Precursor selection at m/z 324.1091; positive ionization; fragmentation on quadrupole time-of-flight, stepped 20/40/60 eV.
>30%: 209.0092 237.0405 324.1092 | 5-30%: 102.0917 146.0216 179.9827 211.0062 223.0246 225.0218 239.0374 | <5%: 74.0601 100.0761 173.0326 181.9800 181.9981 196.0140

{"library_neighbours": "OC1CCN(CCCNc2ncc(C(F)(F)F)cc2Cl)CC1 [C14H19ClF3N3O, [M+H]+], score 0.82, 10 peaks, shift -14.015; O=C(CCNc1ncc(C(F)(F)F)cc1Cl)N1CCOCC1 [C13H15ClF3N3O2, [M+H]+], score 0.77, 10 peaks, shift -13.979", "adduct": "[M+H]+", "candidate_formulas": "C13H17ClF3N3O (+1.9 ppm), C9H19ClN7O2P (-2.5 ppm), C16H16ClF2N3 (+5.4 ppm); 54 CHNOPSFCl formulas within 10 ppm", "formula": "C13H17ClF3N3O", "smiles": "OCCN1CCCN(c2ncc(C(F)(F)F)cc2Cl)CC1"}
